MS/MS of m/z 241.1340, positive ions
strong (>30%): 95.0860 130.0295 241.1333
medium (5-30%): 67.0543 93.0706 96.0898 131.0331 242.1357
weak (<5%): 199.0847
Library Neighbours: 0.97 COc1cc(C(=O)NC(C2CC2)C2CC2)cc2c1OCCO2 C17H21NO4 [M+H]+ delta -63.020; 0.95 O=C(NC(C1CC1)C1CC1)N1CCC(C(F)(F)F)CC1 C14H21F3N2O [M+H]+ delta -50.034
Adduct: [M+H]+
Formula: C15H16N2O
Precursor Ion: C15H17N2O+
Rdbe: 9
Smiles: N#Cc1cccc(C(=O)NC(C2CC2)C2CC2)c1
Instrument: Bruker timsTOF Pro 2
Collision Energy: 20 eV
Ccs: 160.4
